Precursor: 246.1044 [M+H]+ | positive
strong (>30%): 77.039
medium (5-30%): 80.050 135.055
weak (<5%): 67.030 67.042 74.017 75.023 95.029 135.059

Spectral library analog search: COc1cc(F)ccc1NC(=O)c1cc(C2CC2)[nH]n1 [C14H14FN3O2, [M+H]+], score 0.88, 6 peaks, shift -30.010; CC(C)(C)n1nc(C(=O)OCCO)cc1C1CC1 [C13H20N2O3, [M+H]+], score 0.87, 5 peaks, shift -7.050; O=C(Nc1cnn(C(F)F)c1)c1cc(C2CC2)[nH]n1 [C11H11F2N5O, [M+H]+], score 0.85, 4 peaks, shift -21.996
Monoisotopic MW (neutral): 245.0964
Formulas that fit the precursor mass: C15H16ClN (0.0 ppm), C10H13F2N3O2 (-1.9 ppm), C13H12FN3O (+2.8 ppm), C9H18ClF2NO2 (-9.3 ppm); 13 CHNOPSFCl formulas within 10 ppm
Deduce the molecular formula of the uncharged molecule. C13H12FN3O
Fragment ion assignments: 135.055 C7H7N2O+, 77.039 C6H5+, 75.023 C6H3+
List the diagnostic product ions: 77.039 = phenyl
Name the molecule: 5-cyclopropyl-N-(3-fluorophenyl)-1H-pyrazole-3-carboxamide
Canonical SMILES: O=C(Nc1cccc(F)c1)c1cc(C2CC2)[nH]n1
Which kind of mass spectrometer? Bruker timsTOF Pro 2
Energy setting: 60 eV
Collision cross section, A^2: 156.1
